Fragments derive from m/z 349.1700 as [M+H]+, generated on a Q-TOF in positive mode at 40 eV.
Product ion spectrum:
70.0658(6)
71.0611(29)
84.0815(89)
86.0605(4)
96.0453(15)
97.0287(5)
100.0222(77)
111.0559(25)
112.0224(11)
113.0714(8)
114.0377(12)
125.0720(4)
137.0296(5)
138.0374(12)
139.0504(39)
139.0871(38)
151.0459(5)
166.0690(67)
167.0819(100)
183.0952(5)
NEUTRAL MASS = 348.1620
PRECURSOR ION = C17H25N4O2S+
FRAGMENTS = 167.0819 C8H11N2O2+; 100.0222 C4H6NS+; 84.0815 C5H10N+
DIAGNOSTIC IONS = 84.0815 = tetrahydropyridinium (piperidine type)
FORMULA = C17H24N4O2S
RDBE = 8
GROUPS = amide; piperidine; thiazole
SMILES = CCc1noc(CCCC(=O)N2CCCCC2c2nc(C)cs2)n1
NAME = 4-(3-ethyl-1,2,4-oxadiazol-5-yl)-1-[2-(4-methyl-1,3-thiazol-2-yl)piperidin-1-yl]butan-1-one
